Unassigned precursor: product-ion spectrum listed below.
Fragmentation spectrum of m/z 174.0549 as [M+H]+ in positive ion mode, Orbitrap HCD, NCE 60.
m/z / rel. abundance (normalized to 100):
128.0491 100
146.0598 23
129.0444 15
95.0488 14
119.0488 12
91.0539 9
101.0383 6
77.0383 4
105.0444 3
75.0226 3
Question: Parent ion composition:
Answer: C10H8NO2+
Question: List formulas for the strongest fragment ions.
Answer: 146.0598 C9H8NO+; 128.0491 C9H6N+; 77.0383 C6H5+
Question: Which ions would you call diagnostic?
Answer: 77.0383 = phenyl
Question: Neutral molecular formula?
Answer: C10H7NO2
Question: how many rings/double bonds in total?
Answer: 8
Question: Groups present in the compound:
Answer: carboxylic acid, benzene ring, pyridine
Question: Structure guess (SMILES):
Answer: O=C(O)c1nccc2ccccc12
Question: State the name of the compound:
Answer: Isoquinoline-1-carboxylic acid
